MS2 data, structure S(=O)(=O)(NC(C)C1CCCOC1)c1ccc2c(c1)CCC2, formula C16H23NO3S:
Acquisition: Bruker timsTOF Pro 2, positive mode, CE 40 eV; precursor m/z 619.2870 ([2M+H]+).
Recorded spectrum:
TALL (>30%)	113.0952 [C7H13O+],181.0320 [C9H9O2S+],310.1456 [C16H24NO3S+]
MEDIUM (5-30%)	95.0871 [C7H11+],198.0553
